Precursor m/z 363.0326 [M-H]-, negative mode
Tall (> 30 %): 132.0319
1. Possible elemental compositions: C15H13ClN4O3S (+0.5 ppm), C18H9ClF4N2 (+2.3 ppm), C15H16Cl2F2N2S (+5.3 ppm), C9H11F3N2O10 (+9.1 ppm); 165 CHNOPSFCl formulas within 10 ppm
2. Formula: C15H13ClN4O3S
3. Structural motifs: sulfone, methoxy, benzene ring, aryl chloride
4. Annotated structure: COc1ccc(-n2nnnc2S(=O)(=O)Cc2cccc(Cl)c2)cc1
5. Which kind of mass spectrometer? Bruker timsTOF Pro 2
6. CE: 60 eV
7. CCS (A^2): 185.7
